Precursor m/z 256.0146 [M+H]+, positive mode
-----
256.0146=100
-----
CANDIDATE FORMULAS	C8H6F4NO2P (+0.4 ppm), C10H4F3N3S (-1.9 ppm), C9H7Cl2N5 (-2.1 ppm), C7H11ClFN3S2 (+2.5 ppm); 13 CHNOPSFCl formulas within 5 ppm
FORMULA	C9H7Cl2N5
INSTRUMENT	Orbitrap ID-X
COLLISION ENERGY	NCE 20
